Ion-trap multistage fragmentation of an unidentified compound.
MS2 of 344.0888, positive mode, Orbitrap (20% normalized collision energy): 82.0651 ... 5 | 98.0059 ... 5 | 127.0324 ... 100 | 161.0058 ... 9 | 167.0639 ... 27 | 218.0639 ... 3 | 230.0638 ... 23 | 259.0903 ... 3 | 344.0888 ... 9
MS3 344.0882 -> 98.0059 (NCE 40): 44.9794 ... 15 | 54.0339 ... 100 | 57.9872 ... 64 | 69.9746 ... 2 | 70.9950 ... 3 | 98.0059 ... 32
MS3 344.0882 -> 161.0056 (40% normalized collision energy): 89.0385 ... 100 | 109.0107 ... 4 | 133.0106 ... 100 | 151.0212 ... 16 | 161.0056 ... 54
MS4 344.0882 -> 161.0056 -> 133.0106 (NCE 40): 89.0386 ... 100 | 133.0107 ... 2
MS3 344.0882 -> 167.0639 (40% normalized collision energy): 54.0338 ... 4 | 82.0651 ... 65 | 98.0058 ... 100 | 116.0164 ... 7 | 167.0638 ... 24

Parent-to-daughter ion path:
C17H18N3OS2+ -(C13H14N2OS)-> C4H4NS+
C17H18N3OS2+ -(C8H13N3S)-> C9H5OS+ -(CO)-> C8H5S+
C17H18N3OS2+ -(C9H7NOS)-> C8H11N2S+
adduct	[M+H]+
formula	C17H17N3OS2
smiles	C1(CNC(=O)c2csc3ccccc23)CCN1Cc1nccs1
